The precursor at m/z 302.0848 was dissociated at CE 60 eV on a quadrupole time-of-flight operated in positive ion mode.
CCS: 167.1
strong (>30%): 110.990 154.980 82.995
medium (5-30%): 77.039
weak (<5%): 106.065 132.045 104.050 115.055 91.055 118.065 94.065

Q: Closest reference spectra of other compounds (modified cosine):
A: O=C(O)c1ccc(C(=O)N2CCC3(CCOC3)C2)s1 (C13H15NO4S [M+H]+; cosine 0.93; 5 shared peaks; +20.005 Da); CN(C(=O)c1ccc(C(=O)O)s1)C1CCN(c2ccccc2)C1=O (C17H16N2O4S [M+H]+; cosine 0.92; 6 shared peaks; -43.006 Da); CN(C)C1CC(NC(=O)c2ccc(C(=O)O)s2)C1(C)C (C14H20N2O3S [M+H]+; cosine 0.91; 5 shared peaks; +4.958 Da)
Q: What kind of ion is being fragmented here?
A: [M+H]+
Q: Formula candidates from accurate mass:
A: C16H15NO3S (+0.9 ppm), C13H16FNO4S (-2.9 ppm), C9H12FN7O2S (+6.0 ppm); 46 CHNOPSFCl formulas within 10 ppm
Q: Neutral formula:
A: C16H15NO3S
Q: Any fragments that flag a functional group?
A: 77.039 = phenyl
Q: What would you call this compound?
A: 5-[(cyclopropylmethyl)(phenyl)carbamoyl]thiophene-2-carboxylic acid
Q: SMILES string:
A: O=C(O)c1ccc(C(=O)N(CC2CC2)c2ccccc2)s1
